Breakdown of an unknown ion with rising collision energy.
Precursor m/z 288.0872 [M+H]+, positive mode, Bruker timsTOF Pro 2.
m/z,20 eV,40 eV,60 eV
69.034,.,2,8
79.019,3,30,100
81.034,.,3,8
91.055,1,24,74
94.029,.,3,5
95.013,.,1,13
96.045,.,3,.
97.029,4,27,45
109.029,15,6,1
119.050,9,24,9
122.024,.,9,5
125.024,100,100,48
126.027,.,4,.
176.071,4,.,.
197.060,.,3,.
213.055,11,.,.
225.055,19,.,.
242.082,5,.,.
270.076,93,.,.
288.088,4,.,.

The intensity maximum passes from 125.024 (C6H5O3+) at low energy to 79.019 (C5H3O+) at high energy.
- Give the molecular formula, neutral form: C15H13NO5
- SMILES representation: O=C(O)c1ccc(CNC(=O)C2Cc3ccccc3O2)o1
